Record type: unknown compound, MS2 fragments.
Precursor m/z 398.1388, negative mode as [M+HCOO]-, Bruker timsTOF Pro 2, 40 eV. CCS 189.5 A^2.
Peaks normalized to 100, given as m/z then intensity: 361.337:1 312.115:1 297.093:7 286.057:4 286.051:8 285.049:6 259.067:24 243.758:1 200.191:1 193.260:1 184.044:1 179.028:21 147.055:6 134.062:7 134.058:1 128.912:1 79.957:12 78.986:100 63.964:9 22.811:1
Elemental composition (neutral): C16H23N3O4S
Identify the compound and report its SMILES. Cc1ccccc1N(CC(=O)N1CCC(C(N)=O)CC1)S(C)(=O)=O
